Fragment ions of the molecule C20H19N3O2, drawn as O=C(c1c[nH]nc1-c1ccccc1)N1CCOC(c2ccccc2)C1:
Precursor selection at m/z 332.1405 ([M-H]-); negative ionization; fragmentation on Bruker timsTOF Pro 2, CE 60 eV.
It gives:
114.0480	100	C9H6-
115.0555	9	C9H7-
116.0512	4	C8H6N-
132.0818	8	C9H10N-
142.0539	13	C9H6N2-
143.0618	40	C9H7N2-
168.0571	9	C10H6N3-
169.0400	5	C10H5N2O-
171.0557	4	C10H7N2O-
183.0568	5	C11H7N2O-
CCS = 181.8
